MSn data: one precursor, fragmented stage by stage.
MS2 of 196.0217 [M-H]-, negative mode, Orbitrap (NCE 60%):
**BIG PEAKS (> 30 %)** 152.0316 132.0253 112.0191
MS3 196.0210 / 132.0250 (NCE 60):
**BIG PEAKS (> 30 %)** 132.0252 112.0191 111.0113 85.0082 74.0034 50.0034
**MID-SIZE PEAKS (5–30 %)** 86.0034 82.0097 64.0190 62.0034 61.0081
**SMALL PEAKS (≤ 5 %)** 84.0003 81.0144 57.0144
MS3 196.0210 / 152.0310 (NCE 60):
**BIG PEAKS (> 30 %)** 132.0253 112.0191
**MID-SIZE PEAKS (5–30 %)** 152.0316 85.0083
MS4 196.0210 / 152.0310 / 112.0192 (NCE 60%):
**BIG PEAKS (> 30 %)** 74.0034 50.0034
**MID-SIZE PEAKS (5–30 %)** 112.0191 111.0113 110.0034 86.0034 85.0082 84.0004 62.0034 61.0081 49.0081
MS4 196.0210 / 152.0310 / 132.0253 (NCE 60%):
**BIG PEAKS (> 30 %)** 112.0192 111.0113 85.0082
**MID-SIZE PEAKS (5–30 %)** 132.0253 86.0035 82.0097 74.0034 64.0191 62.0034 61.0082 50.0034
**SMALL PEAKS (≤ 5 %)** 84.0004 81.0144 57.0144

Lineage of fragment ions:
C9H4F2NO2-, minus CHFO2 gives C8H3FN-
C9H4F2NO2-, minus CO2 gives C8H4F2N-, minus F2H2 gives C8H2N-
C9H4F2NO2-, minus CO2 gives C8H4F2N-, minus FH gives C8H3FN-
1. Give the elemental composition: C9H5F2NO2
2. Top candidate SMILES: O=C(O)c1cc2c(F)cc(F)cc2[nH]1
3. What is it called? 4,6-Difluoroindole-2-carboxylic acid
